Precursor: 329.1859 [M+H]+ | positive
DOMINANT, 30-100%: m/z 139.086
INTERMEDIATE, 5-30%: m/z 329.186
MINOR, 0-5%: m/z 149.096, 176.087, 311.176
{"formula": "C19H24N2O3", "rdbe": "9", "smiles": "CCC(CC(=O)Nc1c(C)ccn(C)c1=O)c1ccc(OC)cc1", "instrument": "Orbitrap ID-X", "collision_energy": "NCE 15%"}
